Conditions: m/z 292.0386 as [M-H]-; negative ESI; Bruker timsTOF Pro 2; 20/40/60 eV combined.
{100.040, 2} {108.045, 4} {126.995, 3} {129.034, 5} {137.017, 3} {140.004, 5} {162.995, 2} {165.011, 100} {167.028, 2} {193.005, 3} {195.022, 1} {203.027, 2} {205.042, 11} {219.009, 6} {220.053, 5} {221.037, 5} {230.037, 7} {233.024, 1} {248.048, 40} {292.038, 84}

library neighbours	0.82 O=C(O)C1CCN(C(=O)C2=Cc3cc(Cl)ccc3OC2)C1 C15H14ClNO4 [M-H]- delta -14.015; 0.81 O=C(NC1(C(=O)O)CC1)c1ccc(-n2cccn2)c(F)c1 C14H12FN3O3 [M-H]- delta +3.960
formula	C14H12ClNO4
precursor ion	C14H11ClNO4-
neutral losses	CO2 (carbon dioxide) to 248.048
groups	carboxylic acid, amide, benzene ring, aryl chloride
smiles	O=C(NC1(C(=O)O)CC1)C1=Cc2cc(Cl)ccc2OC1
